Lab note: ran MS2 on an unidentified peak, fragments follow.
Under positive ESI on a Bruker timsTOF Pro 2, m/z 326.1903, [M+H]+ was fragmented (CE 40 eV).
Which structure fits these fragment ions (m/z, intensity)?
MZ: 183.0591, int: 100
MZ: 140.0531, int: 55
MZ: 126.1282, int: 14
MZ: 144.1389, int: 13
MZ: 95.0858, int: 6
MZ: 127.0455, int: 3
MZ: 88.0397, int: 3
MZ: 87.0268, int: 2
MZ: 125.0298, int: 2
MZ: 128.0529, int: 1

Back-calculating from [M+H]+, 326.1903 - 1.0073 yields a neutral mass of 325.1830 Da.
Mass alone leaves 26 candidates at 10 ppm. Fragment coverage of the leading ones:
C16H27N3O2S +1.9 ppm, 100%
C15H29ClFNO3 +3.1 ppm, 65%
C14H29FNO4P +3.7 ppm, 68%
C9H24FN9OS +6.7 ppm, 49%
C11H25F2N7S -9.2 ppm, 42%
For C16H27N3O2S, m/z 140.0531 corresponds to C7H10NS+; C14H29FNO4P offers no such fragment.
Final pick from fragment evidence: C16H27N3O2S, at +1.9 ppm, RDBE 5.
Explained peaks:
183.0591 C8H11N2OS+, loss of C8H17NO
144.1389 C8H18NO+, loss of C8H10N2OS
140.0531 C7H10NS+, loss of C9H18N2O2
126.1282 C8H16N+, loss of C8H12N2O2S
95.0858 C7H11+, loss of C9H17N3O2S
Fragment-to-structure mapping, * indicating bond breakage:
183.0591 *C(=O)NCCc1ncc(CC)s1
144.1389 *N(C)CC1CCCCC1O
140.0531 *CCc1ncc(CC)s1
126.1282 *C1CCCCC1CN(*)C
Annotation: CCc1cnc(CCNC(=O)N(C)CC2CCCCC2O)s1, C16H27N3O2S
